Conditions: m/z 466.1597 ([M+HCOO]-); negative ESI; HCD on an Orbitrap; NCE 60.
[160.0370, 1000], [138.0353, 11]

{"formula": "C21H22F3N3O3", "groups": "lactam, urea, benzene ring, trifluoromethyl", "smiles": "CCOc1ccc(N2CC(CNC(=O)Nc3ccc(C(F)(F)F)cc3)CC2=O)cc1"}
